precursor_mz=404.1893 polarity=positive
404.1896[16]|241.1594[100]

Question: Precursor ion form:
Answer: [M+H]+
Question: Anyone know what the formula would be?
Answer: C22H29NO4S
Question: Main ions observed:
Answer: 241.1594 C17H21O+
Question: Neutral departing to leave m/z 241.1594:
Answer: C5H9NO3S
Question: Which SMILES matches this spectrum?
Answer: COc1ccc(C23CC4CC(CC(C(=O)NC5CCS(=O)(=O)C5)(C4)C2)C3)cc1
Question: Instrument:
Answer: Bruker timsTOF Pro 2
Question: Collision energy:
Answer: 20 eV
Question: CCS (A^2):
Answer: 201.7
